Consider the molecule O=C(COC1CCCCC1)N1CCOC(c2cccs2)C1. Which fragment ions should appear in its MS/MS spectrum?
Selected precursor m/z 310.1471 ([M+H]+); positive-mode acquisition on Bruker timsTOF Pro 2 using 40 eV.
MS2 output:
170.0638 100 C8H12NOS+
86.0601 60 C4H8NO+
125.0296 26 C6H7NS+
111.0268 17 C6H7S+
97.0106 17 C5H5S+
103.0392 16
72.0447 15 C3H6NO+
169.0552 13 C8H11NOS+
152.0530 13 C8H10NS+
144.0656 13 C6H10NO3+
83.0856 11 C6H11+
138.0375 10 C7H8NS+
CCS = 176.9
